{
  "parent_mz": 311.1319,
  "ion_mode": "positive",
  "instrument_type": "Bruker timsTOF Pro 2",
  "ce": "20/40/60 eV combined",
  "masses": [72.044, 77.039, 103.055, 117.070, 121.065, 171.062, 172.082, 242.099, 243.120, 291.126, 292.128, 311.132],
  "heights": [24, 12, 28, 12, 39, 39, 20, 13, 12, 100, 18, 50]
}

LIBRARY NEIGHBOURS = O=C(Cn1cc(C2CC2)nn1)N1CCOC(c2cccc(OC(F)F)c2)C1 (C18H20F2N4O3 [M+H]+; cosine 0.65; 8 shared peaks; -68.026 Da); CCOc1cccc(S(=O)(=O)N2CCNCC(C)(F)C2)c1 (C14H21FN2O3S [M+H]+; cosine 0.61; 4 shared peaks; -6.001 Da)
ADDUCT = [M+H]+
CANDIDATE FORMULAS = C14H16F2N4O2 (+1.6 ppm), C17H18N4S (-1.9 ppm), C13H20F2O6 (+5.9 ppm); 37 CHNOPSFCl formulas within 10 ppm
FORMULA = C14H16F2N4O2
SMILES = CC(NC(=O)CCn1cncn1)c1cccc(OC(F)F)c1
